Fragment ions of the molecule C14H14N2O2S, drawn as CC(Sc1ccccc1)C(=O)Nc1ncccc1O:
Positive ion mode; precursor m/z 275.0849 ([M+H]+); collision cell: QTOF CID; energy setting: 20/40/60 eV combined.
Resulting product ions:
- ++ (5 to 30%): 166.0740 [C8H10N2O2+], 165.0666 [C8H9N2O2+], 137.0719 [C7H9N2O+], 135.0271 [C8H7S+], 94.0293 [C5H4NO+], 93.0453 [C5H5N2+], 82.0528 [C4H6N2+]
- +++ (over 30%): 275.0850 [C14H15N2O2S+], 137.0427 [C8H9S+], 111.0560 [C5H7N2O+], 110.0483 [C5H6N2O+], 109.0115 [C6H5S+]
